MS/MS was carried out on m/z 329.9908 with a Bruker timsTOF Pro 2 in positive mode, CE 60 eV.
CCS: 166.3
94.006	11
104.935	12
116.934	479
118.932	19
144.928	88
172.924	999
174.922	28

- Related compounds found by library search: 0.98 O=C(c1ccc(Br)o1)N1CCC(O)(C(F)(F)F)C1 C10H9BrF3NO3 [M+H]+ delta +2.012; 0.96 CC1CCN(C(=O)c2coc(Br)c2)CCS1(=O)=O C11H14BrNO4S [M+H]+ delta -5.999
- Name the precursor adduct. [M+H]+
- Mass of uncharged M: 328.9834
- Anyone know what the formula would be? C11H12BrN3O2S
- Which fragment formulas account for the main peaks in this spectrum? 172.924 C5H2BrO2+, 144.928 C4H2BrO+, 116.934 C3H2Br+
- Contained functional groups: amide, furan, aryl bromide
- Putative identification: 5-bromo-N-[5-(2-methylpropyl)-1,3,4-thiadiazol-2-yl]furan-2-carboxamide
- Best-matching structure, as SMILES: CC(C)Cc1nnc(NC(=O)c2ccc(Br)o2)s1
